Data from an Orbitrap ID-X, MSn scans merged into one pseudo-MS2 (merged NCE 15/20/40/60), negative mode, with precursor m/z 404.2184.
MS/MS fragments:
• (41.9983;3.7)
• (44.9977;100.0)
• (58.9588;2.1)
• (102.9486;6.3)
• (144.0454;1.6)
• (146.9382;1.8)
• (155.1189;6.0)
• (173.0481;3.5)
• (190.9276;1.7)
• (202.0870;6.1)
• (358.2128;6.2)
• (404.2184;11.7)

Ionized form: [M+HCOO]-. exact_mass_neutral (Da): 359.2209. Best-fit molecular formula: C20H29N3O3. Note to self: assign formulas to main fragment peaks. 358.2128 C20H28N3O3-, 202.0870 C12H12NO2-, 173.0481 C10H7NO2-, 155.1189 C8H15N2O-, 41.9983 CNO-. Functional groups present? lactam, urea, benzene ring. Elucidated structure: CCOc1ccc(N2CC(NC(=O)NC3CCCCC3C)CC2=O)cc1.
